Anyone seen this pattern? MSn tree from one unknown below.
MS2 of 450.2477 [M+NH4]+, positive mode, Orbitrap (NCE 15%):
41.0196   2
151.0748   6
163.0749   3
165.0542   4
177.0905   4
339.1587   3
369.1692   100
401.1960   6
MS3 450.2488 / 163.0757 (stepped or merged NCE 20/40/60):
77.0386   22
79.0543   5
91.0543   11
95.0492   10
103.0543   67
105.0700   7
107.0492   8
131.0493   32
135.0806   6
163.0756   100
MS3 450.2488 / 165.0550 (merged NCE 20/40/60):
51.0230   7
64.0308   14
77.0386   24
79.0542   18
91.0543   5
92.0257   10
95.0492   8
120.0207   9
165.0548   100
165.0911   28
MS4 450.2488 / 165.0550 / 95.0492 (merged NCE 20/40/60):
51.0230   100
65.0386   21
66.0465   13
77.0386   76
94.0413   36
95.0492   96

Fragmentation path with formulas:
C24H36NO7+, minus C14H25NO5 gives C10H11O2+
C24H36NO7+, minus C15H27NO4 gives C9H9O3+, minus C3H2O2 gives C6H7O+
{"formula": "C24H32O7", "np_class": "Shikimates and Phenylpropanoids / Lignans / Dibenzylbutane lignans", "name": "Niranthin", "smiles": "C(COC)(Cc1cc(OC)c2c(c1)OCO2)C(COC)Cc1ccc(OC)c(OC)c1"}
